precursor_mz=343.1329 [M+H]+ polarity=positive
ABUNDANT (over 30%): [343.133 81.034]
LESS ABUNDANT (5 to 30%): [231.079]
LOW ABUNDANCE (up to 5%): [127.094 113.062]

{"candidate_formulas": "C15H22N2O5S (+2.0 ppm), C8H20ClFN10S (-2.8 ppm), C12H20F2N2O7 (+5.2 ppm), C20H22O3S (-9.8 ppm); 74 CHNOPSFCl formulas within 10 ppm", "formula": "C15H22N2O5S", "fragments": "231.079 C9H15N2O3S+, 81.034 C5H5O+", "smiles": "O=C(C1CCOCC1)N1CC(CS(=O)(=O)NCc2ccco2)C1", "instrument": "Bruker timsTOF Pro 2", "collision_energy": "20/40/60 eV combined", "ccs": "241.6"}
